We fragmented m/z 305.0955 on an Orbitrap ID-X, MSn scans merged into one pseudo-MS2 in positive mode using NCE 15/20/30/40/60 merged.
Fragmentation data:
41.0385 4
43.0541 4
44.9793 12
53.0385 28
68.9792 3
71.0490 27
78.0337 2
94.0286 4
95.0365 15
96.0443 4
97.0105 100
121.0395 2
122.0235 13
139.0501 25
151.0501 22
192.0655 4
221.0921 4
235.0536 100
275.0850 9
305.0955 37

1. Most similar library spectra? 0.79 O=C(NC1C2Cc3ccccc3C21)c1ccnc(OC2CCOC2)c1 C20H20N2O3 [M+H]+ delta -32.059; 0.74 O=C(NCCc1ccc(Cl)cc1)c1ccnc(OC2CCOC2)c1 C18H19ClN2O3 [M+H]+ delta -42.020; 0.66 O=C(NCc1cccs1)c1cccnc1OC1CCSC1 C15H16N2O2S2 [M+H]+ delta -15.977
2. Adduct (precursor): [M+H]+
3. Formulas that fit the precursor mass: C15H16N2O3S (+0.2 ppm), C23H12O (-1.9 ppm), C12H20ClF3OS (+2.2 ppm), C8H22ClN4O2PS (-2.4 ppm); 29 CHNOPSFCl formulas within 5 ppm
4. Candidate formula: C15H16N2O3S
5. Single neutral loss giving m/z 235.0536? C4H6O
6. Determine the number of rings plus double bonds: 9
7. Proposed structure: c1cc(C(=O)NCc2cccs2)cc(OC2CCOC2)n1
